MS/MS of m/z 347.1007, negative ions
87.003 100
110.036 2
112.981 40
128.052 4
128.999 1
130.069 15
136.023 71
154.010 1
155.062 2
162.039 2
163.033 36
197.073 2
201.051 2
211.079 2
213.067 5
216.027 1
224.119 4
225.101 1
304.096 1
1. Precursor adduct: [M-H]-
2. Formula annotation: C16H20N4OS2
3. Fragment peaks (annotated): 163.033 C8H7N2S-; 130.069 C6H12NS-; 87.003 C2H3N2S-
4. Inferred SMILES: CC1(CNC(=O)NCc2nnc(-c3ccccc3)s2)CCCS1
5. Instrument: Bruker timsTOF Pro 2
6. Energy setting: 40 eV
7. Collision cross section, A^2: 183.3
